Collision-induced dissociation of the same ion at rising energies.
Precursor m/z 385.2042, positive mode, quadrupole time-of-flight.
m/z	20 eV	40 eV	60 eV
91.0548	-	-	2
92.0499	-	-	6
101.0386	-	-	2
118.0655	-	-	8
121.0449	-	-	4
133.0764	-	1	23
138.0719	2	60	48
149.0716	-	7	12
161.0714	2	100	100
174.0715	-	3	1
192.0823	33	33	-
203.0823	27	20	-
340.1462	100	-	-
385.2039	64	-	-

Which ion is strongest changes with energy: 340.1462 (C19H19FN3O2+) at the low end, 161.0714 (C9H9N2O+) at the high end.
Q: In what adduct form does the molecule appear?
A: [M+H]+
Q: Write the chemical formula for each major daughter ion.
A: 340.1462 C19H19FN3O2+, 203.0823 C11H11N2O2+, 192.0823 C11H11FNO+, 161.0714 C9H9N2O+, 138.0719 C8H9FN+, 133.0764 C8H9N2+
Q: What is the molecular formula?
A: C21H25FN4O2
Q: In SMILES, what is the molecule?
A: CN(C)C(CNC(=O)CCn1c(=O)n(C)c2ccccc21)c1cccc(F)c1
